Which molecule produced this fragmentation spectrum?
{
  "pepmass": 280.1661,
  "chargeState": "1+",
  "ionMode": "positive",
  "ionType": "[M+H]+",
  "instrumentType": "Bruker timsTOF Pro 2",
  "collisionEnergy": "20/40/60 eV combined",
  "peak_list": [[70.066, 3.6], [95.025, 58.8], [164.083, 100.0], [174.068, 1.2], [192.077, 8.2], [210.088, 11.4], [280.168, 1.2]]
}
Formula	C14H21N3O3
Groups	carboxylic acid, amide, pyrazole
Smiles	CCC(CC)n1nccc1C(=O)NC1(C(=O)O)CCC1
